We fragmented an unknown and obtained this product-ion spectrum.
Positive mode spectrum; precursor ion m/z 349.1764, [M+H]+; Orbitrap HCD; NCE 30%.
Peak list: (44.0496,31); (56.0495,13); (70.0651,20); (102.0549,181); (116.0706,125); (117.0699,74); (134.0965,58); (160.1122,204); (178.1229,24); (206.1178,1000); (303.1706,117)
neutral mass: 348.1685
precursor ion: C18H25N2O5+
fragments: 303.1706 C17H23N2O3+, 206.1178 C12H16NO2+, 160.1122 C11H14N+, 116.0706 C5H10NO2+, 102.0549 C4H8NO2+
neutral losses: CH2O2 (formic acid (or H2O + CO)) to 303.1706
formula: C18H24N2O5
rdbe: 8
class: Amino acids, peptides, and analogues
groups: carboxylic acid, amide, secondary amine, benzene ring, pyrrolidine
smiles: CC(NC(CCc1ccccc1)C(=O)O)C(=O)N1CCCC1C(=O)O
name: Enalaprilat
